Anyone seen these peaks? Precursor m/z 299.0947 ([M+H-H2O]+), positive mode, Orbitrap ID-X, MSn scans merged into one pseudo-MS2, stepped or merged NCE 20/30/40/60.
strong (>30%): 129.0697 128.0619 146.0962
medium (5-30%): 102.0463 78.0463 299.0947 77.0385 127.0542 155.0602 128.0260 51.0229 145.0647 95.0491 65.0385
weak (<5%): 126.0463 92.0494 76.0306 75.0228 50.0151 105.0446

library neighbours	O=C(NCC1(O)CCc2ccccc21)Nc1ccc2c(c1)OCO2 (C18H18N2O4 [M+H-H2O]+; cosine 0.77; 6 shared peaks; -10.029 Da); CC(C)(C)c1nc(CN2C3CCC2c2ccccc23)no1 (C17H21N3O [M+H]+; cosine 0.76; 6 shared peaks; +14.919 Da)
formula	C17H17ClN2O2
fragments	146.0962 C10H12N+; 129.0697 C10H9+; 128.0619 C10H8+; 102.0463 C8H6+; 78.0463 C6H6+
groups	alcohol, urea, benzene ring, aryl chloride
smiles	O=C(NCC1(O)CCc2ccccc21)Nc1ccccc1Cl
